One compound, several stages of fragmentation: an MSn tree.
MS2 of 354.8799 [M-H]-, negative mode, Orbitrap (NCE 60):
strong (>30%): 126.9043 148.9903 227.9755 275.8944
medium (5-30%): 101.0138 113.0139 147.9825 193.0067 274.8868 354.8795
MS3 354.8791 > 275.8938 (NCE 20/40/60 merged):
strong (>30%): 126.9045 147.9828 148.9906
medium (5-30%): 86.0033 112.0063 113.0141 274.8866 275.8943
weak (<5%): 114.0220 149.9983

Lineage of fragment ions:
C8H5ClIN2O2S- -(CH3O2S)-> C7H2ClIN2-
Question: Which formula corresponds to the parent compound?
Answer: C8H6ClIN2O2S
Question: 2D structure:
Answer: CS(=O)(=O)c1nc2cc(I)c(Cl)cc2[nH]1
